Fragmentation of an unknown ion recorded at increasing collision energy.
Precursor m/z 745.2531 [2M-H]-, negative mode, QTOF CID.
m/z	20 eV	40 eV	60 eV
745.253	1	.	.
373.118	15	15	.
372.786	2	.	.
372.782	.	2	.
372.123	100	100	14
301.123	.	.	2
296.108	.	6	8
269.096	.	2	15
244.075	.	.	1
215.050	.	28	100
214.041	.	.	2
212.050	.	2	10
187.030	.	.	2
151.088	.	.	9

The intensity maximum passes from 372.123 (C15H22N3O6S-) at low energy to 215.050 (C8H11N2O3S-) at high energy.
formula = C15H23N3O6S
smiles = COCC1(C(=O)O)CCCN1S(=O)(=O)c1cnn(C2CCOCC2)c1
